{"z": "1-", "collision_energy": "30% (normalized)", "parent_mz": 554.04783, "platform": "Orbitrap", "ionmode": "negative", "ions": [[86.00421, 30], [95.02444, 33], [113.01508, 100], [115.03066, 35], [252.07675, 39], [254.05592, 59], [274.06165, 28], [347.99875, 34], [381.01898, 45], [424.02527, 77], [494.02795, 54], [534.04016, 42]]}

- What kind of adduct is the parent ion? [M-H]-
- Assigned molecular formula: C22H17Cl2F6N3O3
- Compound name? Fluralaner
- Can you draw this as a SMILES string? Cc1cc(C2=NOC(c3cc(Cl)cc(Cl)c3)(C(F)(F)F)C2)ccc1C(=O)NCC(=O)NCC(F)(F)F
